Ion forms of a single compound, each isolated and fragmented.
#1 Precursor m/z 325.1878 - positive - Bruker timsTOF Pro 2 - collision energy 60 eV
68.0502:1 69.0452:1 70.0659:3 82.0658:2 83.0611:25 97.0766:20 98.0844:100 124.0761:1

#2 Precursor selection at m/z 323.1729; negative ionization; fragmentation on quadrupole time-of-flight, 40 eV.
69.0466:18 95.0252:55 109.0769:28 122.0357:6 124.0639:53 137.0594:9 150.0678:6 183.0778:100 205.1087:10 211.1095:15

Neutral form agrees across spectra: 324.1805 from 325.1878 as [M+H]+; 324.1802 from 323.1729 as [M-H]-.
Best-fit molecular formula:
C15H24N4O4
Note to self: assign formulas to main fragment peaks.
from the [M+H]+ precursor, 98.0844 C5H10N2+; 97.0766 C5H9N2+; 83.0611 C4H7N2+; 70.0659 C4H8N+
What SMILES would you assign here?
CCCc1noc(CN2CCN(C3(C(=O)O)CCOC3)CC2)n1
